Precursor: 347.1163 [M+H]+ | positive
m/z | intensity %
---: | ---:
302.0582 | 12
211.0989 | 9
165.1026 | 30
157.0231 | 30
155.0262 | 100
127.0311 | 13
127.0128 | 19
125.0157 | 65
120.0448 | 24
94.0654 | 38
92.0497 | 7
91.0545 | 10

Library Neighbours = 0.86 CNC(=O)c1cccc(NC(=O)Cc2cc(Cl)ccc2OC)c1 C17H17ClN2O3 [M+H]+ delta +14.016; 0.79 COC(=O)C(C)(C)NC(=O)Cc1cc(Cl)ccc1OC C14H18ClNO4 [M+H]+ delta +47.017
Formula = C18H19ClN2O3
Fragments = 302.0582 C16H13ClNO3+, 165.1026 C9H13N2O+, 155.0262 C8H8ClO+, 127.0311 C7H8Cl+, 125.0157 C7H6Cl+, 120.0448 C7H6NO+, 94.0654 C6H8N+, 91.0545 C7H7+
Rdbe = 10
Smiles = CCNC(=O)c1cccc(NC(=O)Cc2cc(Cl)ccc2OC)c1
Instrument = Bruker timsTOF Pro 2
Collision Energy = 40 eV
Ccs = 189.8
